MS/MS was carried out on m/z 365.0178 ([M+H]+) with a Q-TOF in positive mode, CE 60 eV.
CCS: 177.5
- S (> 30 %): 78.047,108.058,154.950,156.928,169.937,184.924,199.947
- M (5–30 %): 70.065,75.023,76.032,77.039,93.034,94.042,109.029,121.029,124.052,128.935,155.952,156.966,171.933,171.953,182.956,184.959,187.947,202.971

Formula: C12H17BrN2O4S
Smiles: O(C)c1cc(OC)c(S(=O)(=O)N2CCC(N)C2)cc1Br
